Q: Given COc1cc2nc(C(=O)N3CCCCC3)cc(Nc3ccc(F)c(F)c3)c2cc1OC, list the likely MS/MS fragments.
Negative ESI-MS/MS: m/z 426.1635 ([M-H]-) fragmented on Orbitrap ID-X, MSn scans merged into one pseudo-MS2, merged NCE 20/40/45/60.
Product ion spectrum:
big peaks (> 30 %): m/z 426.1635,411.1400,396.1164
mid-size peaks (5–30 %): m/z 410.1322,368.1212,348.1146,382.1368
small peaks (≤ 5 %): m/z 395.1086,255.0365,328.1084,380.1215,320.1202
